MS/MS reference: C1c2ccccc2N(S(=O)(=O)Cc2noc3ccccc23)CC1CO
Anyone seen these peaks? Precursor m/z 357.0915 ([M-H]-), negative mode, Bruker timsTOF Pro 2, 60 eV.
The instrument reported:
over 30%	116.0512 118.0292 130.0651
5 to 30%	93.0338 116.0478 131.0644 144.0811 160.0777
up to 5%	115.9669 118.9927
CCS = 195.3
